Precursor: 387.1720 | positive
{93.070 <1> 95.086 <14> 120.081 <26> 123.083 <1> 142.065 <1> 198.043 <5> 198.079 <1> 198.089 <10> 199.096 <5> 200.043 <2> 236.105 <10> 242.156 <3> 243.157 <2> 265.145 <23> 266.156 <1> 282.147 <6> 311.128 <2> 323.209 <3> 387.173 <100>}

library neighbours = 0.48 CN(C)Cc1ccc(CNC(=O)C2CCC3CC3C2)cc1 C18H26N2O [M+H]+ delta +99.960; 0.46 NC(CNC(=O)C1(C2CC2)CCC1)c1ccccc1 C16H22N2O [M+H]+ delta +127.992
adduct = [M+Na]+
formula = C19H28N2O3S
precursor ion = C19H28N2NaO3S+
smiles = CC(C)NS(=O)(=O)Cc1ccccc1CNC(=O)C1CC2CCC1C2
instrument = Bruker timsTOF Pro 2
collision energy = 40 eV
ccs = 194.8
